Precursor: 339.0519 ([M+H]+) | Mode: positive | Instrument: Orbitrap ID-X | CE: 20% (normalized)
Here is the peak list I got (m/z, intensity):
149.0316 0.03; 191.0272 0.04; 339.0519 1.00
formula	C14H9F3N4OS
smiles	Cc1nc2cc(NC(=O)c3nccc(C(F)(F)F)n3)ccc2s1
